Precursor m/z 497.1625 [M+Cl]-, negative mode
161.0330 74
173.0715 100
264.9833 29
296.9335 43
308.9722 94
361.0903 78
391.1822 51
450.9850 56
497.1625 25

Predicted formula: C25H26F4N2O2
Anyone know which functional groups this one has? alcohol, aniline nitrogen, benzene ring, pyridine, trifluoromethyl, aryl fluoride
Suggested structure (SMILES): Cc1ccc2c(NCC(O)(CC(C)(C)c3cc(F)cc4c3OCC4)C(F)(F)F)cccc2n1
Common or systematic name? Mapracorat
Which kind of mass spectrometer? Orbitrap ID-X
Energy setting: NCE 20%
